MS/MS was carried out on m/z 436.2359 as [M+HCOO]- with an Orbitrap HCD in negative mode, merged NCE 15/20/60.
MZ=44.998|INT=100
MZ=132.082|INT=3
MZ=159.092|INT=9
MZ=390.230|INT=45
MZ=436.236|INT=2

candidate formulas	C17H34ClF4N3 (-0.1 ppm), C23H29N5O (+1.2 ppm), C21H34N3O2P (-3.0 ppm); 18 CHNOPSFCl formulas within 5 ppm
formula	C23H29N5O
smiles	N(C(=O)NC1CCCc2cn(C3CCCC3)nc21)c1ccc(C(C)(C)C#N)cc1
